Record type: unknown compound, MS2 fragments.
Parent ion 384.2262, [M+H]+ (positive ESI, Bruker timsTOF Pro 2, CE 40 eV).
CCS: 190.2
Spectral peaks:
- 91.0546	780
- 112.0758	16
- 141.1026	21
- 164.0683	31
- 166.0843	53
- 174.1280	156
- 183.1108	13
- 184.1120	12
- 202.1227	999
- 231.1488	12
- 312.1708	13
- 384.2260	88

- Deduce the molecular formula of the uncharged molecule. C20H28F3N3O
- Top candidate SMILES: O=C(NCC1CCN(CC(F)(F)F)C1)C1CCN(Cc2ccccc2)CC1
